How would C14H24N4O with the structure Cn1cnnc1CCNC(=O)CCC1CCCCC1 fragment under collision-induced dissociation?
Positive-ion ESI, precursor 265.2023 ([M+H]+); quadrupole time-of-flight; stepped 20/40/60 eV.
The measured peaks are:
79.054; 4 (C6H7+)
93.070; 4 (C7H9+)
98.071; 36 (C4H8N3+)
110.072; 74 (C5H8N3+)
121.101; 3 (C9H13+)
127.098; 100 (C5H11N4+)
247.192; 4 (C14H23N4+)
265.203; 28 (C14H25N4O+)
